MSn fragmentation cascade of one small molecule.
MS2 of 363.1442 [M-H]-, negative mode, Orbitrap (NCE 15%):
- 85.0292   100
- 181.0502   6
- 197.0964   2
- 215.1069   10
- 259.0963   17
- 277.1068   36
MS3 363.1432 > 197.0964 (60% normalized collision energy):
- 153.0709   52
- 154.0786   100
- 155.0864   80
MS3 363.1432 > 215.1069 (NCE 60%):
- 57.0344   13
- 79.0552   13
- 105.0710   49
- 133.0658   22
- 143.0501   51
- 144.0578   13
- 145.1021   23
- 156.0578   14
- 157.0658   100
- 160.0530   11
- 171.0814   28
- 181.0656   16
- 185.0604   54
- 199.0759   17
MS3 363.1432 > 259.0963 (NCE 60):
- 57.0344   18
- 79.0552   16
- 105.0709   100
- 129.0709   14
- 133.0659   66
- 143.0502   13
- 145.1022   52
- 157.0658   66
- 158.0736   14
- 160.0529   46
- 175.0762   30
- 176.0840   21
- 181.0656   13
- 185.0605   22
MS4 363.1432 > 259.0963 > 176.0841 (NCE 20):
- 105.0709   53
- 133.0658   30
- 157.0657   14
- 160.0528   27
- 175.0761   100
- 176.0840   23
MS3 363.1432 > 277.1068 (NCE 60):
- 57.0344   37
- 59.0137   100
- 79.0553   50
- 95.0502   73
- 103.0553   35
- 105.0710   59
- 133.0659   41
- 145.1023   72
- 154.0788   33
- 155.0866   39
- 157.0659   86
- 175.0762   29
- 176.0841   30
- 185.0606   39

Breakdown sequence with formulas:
C19H23O7- -(C5H10O6)-> C14H13O-
C19H23O7- -(C5H8O5)-> C14H15O2-
C19H23O7- -(C4H8O3)-> C15H15O4- -(C4H3O2)-> C11H12O2-
C19H23O7- -(C4H6O2)-> C15H17O5-
{"formula": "C19H24O7", "smiles": "C=C(C)C(=O)OC1CC(C)(O)C(=O)CC(O)C(C)=CC2OC(=O)C(=C)C21"}
